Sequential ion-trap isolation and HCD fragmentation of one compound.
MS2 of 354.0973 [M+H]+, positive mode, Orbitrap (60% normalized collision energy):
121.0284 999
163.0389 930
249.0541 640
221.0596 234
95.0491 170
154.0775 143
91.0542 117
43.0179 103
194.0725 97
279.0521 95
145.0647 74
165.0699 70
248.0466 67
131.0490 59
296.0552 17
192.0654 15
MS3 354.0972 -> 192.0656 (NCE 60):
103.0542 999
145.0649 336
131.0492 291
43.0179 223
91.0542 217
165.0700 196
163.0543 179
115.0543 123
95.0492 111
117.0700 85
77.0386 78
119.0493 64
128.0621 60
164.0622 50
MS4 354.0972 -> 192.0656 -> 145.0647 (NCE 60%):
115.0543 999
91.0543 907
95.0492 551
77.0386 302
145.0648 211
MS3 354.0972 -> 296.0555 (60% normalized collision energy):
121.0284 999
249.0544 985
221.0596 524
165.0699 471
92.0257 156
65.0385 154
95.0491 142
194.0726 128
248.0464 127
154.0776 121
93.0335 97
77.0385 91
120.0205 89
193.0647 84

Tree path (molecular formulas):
C19H16NO6+ -(C9H6O3)-> C10H10NO3+ -(HNO2)-> C10H9O+
C19H16NO6+ -(C3H6O)-> C16H10NO5+
Formula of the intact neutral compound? C19H15NO6
Structure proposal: O=c1oc2ccccc2c(O)c1C(CC(C)=O)c1ccc([N+](=O)[O-])cc1
Assigned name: Acenocoumarol
